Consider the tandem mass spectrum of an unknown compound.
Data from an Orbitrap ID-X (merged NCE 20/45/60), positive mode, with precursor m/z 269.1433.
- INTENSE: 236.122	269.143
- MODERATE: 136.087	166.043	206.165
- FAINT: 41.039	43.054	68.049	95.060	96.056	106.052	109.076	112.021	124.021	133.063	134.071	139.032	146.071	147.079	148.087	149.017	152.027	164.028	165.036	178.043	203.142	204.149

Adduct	[M+H]+
Formula	C12H20N4OS
Groups	aniline nitrogen, pyrimidine
Smiles	CC(C)CCNc1ncnc2c1S(=N)(=O)CCC2
